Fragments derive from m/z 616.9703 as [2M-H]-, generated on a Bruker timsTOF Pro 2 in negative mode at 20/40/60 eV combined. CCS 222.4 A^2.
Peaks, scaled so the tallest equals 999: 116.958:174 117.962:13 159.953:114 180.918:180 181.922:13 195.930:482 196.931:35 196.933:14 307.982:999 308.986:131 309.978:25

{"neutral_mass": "308.9896", "precursor_ion": "C20H23Cl2N2O8S4-", "formula": "C10H12ClNO4S2", "smiles": "O=C(O)C1(NS(=O)(=O)c2ccc(Cl)s2)CCCC1"}
